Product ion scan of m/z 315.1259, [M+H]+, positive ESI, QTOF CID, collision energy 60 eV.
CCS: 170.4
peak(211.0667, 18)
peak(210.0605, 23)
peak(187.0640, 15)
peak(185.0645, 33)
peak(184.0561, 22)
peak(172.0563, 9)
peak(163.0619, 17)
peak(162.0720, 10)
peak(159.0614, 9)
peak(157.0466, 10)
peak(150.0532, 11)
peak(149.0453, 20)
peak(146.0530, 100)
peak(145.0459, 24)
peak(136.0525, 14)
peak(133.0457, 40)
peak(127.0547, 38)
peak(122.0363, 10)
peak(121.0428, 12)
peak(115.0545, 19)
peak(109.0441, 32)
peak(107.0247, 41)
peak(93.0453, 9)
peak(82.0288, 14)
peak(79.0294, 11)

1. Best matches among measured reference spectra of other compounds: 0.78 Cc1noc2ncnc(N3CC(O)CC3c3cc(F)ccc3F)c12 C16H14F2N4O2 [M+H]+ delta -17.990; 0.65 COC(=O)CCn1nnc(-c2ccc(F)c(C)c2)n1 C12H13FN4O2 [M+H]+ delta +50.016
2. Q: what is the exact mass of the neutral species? 314.1179
3. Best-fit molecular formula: C16H15FN4O2
4. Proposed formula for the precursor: C16H16FN4O2+
5. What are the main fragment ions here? 146.0530 C10H7F+; 145.0459 C10H6F+; 133.0457 C9H6F+; 127.0547 C10H7+; 109.0441 C7H6F+
6. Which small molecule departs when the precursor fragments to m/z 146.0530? C6H9N4O2
7. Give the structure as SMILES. Cc1noc2ncnc(N3CC(O)CC3c3ccc(F)cc3)c12
